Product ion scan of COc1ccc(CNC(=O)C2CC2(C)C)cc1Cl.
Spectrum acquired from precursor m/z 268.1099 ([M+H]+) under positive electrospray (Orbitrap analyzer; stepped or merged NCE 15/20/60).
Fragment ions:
mz = [268.110, 155.026, 126.091, 105.033, 97.065, 95.049, 77.038, 67.054, 51.023]
int = [8, 100, 5, 23, 41, 20, 13, 4, 6]
